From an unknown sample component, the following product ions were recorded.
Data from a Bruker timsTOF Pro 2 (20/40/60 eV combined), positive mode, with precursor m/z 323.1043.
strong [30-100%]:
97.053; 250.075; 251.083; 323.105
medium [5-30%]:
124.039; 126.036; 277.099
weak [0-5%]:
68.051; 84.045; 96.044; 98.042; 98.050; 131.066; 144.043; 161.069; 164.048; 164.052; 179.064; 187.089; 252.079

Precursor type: [M+H]+. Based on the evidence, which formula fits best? C15H15FN2O5. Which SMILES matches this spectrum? Cc1nc(C)c(C(=O)Nc2ccc(OC(C)C(=O)O)c(F)c2)o1.
